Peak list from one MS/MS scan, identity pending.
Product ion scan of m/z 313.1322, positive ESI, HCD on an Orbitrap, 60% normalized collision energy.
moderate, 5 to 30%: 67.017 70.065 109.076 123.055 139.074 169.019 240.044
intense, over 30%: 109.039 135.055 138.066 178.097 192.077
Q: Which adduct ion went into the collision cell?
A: [M+H]+
Q: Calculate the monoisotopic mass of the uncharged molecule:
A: 312.1256
Q: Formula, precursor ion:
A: C13H21N4O3S+
Q: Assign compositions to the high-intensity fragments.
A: 240.044 C9H10N3O3S+; 178.097 C9H12N3O+; 70.065 C4H8N+
Q: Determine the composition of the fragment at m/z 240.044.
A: C9H10N3O3S+
Q: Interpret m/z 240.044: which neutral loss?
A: C4H11N
Q: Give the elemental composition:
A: C13H20N4O3S
Q: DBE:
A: 6
Q: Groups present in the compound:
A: sulfonamide
Q: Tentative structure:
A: CCC(C)NS(=O)(=O)c1c(C)[nH]c(C)c1-c1nnc(C)o1
Q: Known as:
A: N-(BUTAN-2-YL)-2,5-DIMETHYL-4-(5-METHYL-1,3,4-OXADIAZOL-2-YL)-1H-PYRROLE-3-SULFONAMIDE
